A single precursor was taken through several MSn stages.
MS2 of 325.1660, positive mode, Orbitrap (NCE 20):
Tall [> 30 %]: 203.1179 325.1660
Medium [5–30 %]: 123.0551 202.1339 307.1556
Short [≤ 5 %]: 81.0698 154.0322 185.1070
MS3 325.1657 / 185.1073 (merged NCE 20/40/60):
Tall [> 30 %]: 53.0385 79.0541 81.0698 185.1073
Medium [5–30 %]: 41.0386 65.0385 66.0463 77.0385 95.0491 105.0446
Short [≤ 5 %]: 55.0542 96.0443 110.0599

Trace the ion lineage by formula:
C18H21N4O2+, minus C6H8N2O2 gives C12H13N2+
Question: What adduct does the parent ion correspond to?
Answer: [M+H]+
Question: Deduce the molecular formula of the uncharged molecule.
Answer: C18H20N4O2
Question: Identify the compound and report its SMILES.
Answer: n1ccccc1C(=O)NC1CCCCC1NC(=O)c1ccccn1
